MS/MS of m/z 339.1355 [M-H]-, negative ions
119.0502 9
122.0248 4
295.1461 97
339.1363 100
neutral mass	340.1423
formula	C19H20N2O4
precursor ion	C19H19N2O4-
neutral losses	CO2 (carbon dioxide) to 295.1461
smiles	c1cccc(C2CN(C(=O)c3ccc(C(=O)O)nc3)C(C)(C)CO2)c1
instrument	Bruker timsTOF Pro 2
collision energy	20 eV
ccs	193.6
